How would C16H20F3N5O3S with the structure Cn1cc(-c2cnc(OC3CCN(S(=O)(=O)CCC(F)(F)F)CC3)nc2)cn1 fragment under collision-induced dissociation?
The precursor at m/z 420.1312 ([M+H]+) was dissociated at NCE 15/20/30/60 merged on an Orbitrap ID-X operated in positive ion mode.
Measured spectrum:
55.054 24 C4H7+
56.049 34 C3H6N+
77.019 36 C3H3F2+
83.073 51 C5H9N+
84.080 367 C5H10N+
107.060 29 C6H7N2+
134.071 37
150.066 40
177.077 999 C8H9N4O+
190.014 22 C4H7F3NO2S+
242.045 23 C8H11F3NO2S+
244.061 355 C8H13F3NO2S+
420.130 35 C16H21F3N5O3S+
